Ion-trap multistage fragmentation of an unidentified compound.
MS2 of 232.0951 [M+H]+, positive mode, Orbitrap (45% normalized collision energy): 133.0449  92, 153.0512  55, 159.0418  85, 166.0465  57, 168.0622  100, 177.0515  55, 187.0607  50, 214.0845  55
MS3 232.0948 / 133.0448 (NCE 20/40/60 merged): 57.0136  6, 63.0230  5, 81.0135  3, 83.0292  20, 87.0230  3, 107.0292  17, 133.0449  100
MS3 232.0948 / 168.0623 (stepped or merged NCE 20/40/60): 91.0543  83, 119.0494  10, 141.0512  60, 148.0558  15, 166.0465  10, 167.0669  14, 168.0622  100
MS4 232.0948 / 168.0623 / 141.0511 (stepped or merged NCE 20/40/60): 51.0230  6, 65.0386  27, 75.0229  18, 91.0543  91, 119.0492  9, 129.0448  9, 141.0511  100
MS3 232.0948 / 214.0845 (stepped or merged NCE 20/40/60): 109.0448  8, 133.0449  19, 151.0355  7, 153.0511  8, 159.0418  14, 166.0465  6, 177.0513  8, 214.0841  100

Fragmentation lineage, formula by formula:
C11H13F3NO+, minus C2H7F2NO gives C9H6F+
C11H13F3NO+, minus C2H5FO gives C9H8F2N+, minus CHN gives C8H7F2+
C11H13F3NO+, minus H2O gives C11H11F3N+
Formula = C11H12F3NO
Name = Flumexadol
Smiles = FC(F)(F)c1cccc(C2CNCCO2)c1
